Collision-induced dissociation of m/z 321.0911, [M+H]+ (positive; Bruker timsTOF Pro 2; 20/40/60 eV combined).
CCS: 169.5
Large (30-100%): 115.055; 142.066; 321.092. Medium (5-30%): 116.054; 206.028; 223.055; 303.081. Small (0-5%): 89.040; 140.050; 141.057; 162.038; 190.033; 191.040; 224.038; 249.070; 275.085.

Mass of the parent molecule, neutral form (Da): 320.0831
Formula: C15H16N2O4S
What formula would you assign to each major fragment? 303.081 C15H15N2O3S+; 223.055 C10H11N2O2S+; 206.028 C10H8NO2S+; 190.033 C10H8NOS+; 142.066 C10H8N+
What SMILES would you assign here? Cc1cnc2c(S(=O)(=O)NC3CC(C(=O)O)C3)cccc2c1
